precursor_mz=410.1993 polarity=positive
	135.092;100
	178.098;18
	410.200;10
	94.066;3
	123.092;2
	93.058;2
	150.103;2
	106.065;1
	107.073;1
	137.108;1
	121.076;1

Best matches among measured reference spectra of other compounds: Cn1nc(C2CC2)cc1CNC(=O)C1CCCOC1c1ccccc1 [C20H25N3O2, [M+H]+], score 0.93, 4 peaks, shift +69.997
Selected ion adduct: [M+H]+
What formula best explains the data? C22H24FN5O2
Note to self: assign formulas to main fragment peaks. 178.098 C9H12N3O+; 135.092 C8H11N2+; 94.066 C6H8N+
Calc. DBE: 13
2D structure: CN(C)c1ccc(CNC(=O)C2CCOC2c2cnn(-c3ccccc3F)c2)cn1
Which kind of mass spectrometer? Bruker timsTOF Pro 2
CE: 40 eV
Collision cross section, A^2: 191.4
